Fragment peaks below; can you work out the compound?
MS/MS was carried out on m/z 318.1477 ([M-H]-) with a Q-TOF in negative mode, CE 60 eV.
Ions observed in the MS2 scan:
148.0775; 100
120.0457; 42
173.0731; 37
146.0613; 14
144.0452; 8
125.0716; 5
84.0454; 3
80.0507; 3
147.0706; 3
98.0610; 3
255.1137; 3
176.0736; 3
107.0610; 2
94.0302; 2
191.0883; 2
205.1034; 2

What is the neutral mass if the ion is [M-H]-? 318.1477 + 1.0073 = 319.1550 Da.
Formula: C16H21N3O4, +5.5 ppm, RDBE 8 (one of 32 candidates at 10 ppm).
Explained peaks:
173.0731 C10H9N2O-, loss of C6H11NO3
148.0775 C9H10NO-, loss of C7H10N2O3
146.0613 C9H8NO-, loss of C7H12N2O3
144.0452 C9H6NO-, loss of C7H14N2O3
125.0716 C6H9N2O-, loss of C10H11NO3
120.0457 C7H6NO-, loss of C9H14N2O3
84.0454 C4H6NO-, loss of C12H14N2O3
Give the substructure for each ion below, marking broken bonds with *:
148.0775 *c1cc2c([nH]c1=O)CCCC2
146.0613 *c1cc2c([nH]c1=O)CCCC2
125.0716 *N1CCCC(*)(C(N)=O)C1
Final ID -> NC(=O)C1(O)CCCN(C(=O)c2cc3c([nH]c2=O)CCCC3)C1 | C16H21N3O4
